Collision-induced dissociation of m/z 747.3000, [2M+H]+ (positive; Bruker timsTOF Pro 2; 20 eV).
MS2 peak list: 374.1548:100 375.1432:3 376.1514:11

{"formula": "C19H23N3O3S"}
